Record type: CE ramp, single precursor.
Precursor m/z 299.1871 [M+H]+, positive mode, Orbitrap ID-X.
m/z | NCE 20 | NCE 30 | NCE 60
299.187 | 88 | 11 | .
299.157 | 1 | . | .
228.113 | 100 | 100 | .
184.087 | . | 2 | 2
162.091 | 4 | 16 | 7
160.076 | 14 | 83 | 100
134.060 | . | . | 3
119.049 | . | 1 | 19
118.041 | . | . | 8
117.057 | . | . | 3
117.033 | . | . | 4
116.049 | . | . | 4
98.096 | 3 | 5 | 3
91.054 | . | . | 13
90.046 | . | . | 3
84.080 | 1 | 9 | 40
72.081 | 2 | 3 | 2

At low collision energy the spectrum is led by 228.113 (C13H14N3O+); at high energy, 160.076 (C10H10NO+) takes over.
Which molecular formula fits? C17H22N4O. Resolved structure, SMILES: O=C(NCCN1CCCC1)c1cccc(Cn2ccnc2)c1.
